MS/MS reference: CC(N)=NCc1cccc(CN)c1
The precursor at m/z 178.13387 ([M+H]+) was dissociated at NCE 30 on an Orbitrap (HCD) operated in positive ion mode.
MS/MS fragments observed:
mz 93.06972 abund 0.031 <C7H9+>,
mz 120.08070 abund 1.000 <C8H10N+>,
mz 132.08079 abund 0.201 <C9H10N+>,
mz 161.10756 abund 0.101 <C10H13N2+>,
mz 178.13435 abund 0.040 <C10H16N3+>
